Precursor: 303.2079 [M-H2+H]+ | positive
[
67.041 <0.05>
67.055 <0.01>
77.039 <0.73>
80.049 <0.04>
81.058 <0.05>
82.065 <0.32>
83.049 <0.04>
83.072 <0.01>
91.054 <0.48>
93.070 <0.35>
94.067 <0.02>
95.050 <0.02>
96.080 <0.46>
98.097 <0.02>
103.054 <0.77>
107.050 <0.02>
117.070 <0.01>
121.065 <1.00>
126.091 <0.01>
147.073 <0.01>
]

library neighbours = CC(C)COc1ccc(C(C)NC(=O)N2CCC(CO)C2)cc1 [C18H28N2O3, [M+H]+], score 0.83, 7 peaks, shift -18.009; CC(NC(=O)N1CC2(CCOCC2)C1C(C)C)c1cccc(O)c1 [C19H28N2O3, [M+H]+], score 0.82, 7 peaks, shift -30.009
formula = C18H28N2O2
fragments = 121.065 C8H9O+, 103.054 C8H7+, 96.080 C6H10N+, 93.070 C7H9+, 91.054 C7H7+, 82.065 C5H8N+, 77.039 C6H5+, 67.041 C4H5N+
groups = amide; tertiary amine; benzene ring; pyrrolidine
smiles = CC(C)Oc1ccc(CCNC(=O)CC2CCN(C)C2)cc1
instrument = Bruker timsTOF Pro 2
collision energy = 60 eV
ccs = 171.0
